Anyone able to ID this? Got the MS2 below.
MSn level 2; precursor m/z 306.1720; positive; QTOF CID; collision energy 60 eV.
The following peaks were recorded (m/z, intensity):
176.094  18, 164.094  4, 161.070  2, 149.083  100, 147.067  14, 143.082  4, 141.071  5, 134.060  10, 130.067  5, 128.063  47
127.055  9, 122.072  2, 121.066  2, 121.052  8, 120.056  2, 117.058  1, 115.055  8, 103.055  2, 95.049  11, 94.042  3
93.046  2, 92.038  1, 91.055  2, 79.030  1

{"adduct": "[M+H]+", "formula": "C18H19N5", "name": "(1S,8S)-9-{3-ethyl-[1,2,4]triazolo[4,3-b]pyridazin-6-yl}-9-azatricyclo[6.2.2.0,2,7]dodeca-2,4,6-triene", "smiles": "CCc1nnc2ccc(N3CC4CCC3c3ccccc34)nn12"}
